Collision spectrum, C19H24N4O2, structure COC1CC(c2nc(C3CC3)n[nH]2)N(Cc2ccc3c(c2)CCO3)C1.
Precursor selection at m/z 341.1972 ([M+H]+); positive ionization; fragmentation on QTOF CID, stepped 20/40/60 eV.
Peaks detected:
133.0657:100[C9H9O+] 341.1961:14[C19H25N4O2+] 105.0705:6[C8H9+] 207.1249:5[C10H15N4O+] 79.0549:2[C6H7+] 103.0553:2[C8H7+]
Ion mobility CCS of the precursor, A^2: 184.0
